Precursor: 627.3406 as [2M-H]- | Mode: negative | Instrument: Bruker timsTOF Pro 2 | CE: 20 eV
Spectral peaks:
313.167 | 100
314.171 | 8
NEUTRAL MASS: 314.1743
FORMULA: C17H22N4O2
PRECURSOR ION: C34H43N8O4-
FRAGMENTS: 313.167 C17H21N4O2-
RDBE: 9
